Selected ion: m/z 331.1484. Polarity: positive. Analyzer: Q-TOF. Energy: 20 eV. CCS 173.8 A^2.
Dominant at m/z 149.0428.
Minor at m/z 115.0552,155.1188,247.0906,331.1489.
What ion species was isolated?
[M+H]+
What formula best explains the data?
C18H22N2O2S
What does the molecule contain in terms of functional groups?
amide, nitrile, thioether, benzene ring
Structure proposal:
N#CCCN(C(=O)C1SCCc2ccccc21)C1CCOCC1
Proper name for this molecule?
N-(2-cyanoethyl)-N-(oxan-4-yl)-3,4-dihydro-1H-2-benzothiopyran-1-carboxamide
